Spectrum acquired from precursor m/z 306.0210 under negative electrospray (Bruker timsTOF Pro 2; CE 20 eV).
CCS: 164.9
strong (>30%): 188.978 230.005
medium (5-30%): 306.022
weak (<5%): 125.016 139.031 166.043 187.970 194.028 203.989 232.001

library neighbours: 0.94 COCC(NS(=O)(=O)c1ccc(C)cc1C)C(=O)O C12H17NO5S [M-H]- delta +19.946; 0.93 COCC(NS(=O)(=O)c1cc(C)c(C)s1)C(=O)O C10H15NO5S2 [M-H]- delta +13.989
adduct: [M-H]-
formula: C11H14ClNO5S
precursor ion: C11H13ClNO5S-
groups: carboxylic acid; methoxy; sulfonamide; benzene ring; aryl chloride
smiles: S(=O)(=O)(NC(COC)C(=O)O)c1ccc(Cl)c(C)c1
